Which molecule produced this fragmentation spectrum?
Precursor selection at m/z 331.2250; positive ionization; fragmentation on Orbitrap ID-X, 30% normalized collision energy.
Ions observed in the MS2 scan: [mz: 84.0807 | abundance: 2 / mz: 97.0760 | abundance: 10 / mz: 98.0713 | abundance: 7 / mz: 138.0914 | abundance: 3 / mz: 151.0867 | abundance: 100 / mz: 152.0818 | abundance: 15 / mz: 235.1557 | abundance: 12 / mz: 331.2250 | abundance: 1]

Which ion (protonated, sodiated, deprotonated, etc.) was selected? [M+H]+. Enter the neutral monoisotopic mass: 330.2168. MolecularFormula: C17H26N6O. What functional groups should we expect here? amide, piperidine, pyrazole. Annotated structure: CCn1cnnc1C1CCCCN1C(=O)CCn1nc(C)cc1C. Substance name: 3-(3,5-DIMETHYL-1H-PYRAZOL-1-YL)-1-[2-(4-ETHYL-4H-1,2,4-TRIAZOL-3-YL)PIPERIDIN-1-YL]PROPAN-1-ONE.
